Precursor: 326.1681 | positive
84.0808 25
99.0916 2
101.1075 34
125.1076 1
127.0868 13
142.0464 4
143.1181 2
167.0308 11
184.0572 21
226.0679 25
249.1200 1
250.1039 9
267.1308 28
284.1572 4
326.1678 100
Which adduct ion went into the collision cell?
[M+H]+
Formula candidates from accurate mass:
C16H21F2N3O2 (+2.0 ppm), C11H22ClF2N7 (+4.6 ppm), C11H21F6N3O (+6.0 ppm); 29 CHNOPSFCl formulas within 10 ppm
Neutral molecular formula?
C16H21F2N3O2
MS2 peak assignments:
267.1308 C14H17F2N2O+; 226.0679 C11H10F2NO2+; 101.1075 C5H13N2+
Which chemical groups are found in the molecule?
amide; primary amine; benzene ring; piperidine; aryl fluoride
Structural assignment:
CC(=O)NC(CC(=O)N1CCCC(N)C1)c1ccc(F)cc1F
MS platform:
Bruker timsTOF Pro 2
Which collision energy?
20 eV
Collision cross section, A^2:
174.5
